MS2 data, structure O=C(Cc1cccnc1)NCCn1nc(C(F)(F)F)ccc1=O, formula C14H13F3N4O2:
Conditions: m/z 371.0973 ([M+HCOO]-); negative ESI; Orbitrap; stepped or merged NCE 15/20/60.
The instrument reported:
(44.9978) 100
(163.0117) 32
(325.0913) 10
(114.9993) 7
